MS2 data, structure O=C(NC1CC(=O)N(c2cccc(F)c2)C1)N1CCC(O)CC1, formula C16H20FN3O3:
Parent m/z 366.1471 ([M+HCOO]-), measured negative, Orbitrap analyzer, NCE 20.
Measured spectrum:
320.1405 (100)  44.9977 (57)  176.0509 (23)
143.0818 (3)  139.0505 (2)
